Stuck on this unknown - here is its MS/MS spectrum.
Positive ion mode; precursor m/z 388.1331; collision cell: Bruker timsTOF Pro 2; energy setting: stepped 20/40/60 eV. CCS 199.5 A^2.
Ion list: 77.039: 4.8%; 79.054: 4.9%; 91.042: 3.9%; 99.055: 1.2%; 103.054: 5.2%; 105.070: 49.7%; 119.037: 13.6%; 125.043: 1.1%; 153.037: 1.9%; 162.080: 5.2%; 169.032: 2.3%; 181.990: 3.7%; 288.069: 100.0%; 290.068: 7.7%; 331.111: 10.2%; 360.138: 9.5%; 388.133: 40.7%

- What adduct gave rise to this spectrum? [M+H]+
- From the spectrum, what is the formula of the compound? C19H21N3O4S
- Structure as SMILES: O=C(c1ccc(NS(=O)(=O)c2cc(C)ccc2C)cc1)N1CCNC(=O)C1
